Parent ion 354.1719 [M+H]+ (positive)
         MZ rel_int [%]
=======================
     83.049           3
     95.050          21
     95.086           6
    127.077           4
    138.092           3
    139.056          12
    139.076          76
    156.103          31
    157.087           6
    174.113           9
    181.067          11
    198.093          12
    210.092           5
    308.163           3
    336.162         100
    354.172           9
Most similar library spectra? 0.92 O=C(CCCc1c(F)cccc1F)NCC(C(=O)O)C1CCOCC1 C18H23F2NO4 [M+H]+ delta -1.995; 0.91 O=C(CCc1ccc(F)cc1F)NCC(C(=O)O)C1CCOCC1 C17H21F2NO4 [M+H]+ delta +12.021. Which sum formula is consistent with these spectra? C18H24FNO5. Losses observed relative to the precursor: H2O (water) to 336.162. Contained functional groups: carboxylic acid; amide; methoxy; benzene ring; aryl fluoride. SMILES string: COc1ccc(CCC(=O)NCC(C(=O)O)C2CCOCC2)cc1F. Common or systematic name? 3-[3-(3-fluoro-4-methoxyphenyl)propanamido]-2-(oxan-4-yl)propanoic acid. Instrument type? Bruker timsTOF Pro 2. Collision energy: 20 eV. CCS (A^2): 176.0.
